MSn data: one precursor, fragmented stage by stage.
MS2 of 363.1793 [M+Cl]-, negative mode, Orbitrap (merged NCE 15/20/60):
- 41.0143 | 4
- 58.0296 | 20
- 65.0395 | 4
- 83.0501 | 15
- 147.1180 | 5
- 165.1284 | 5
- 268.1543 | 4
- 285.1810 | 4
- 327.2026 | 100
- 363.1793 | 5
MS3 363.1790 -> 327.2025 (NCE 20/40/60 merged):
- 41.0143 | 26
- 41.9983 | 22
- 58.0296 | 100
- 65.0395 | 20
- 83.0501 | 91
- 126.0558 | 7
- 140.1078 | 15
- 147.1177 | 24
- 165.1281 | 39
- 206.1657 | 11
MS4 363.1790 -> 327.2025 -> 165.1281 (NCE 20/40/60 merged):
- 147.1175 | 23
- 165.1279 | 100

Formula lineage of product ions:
C15H28ClN4O4- -(ClH)-> C15H27N4O4- -(C4H10N4O3)-> C11H17O-
Formula	C15H28N4O4
Smiles	CCC(CC)C(NC(C)=O)C1C(N=C(N)N)CC(C(=O)O)C1O
Name	Peramivir
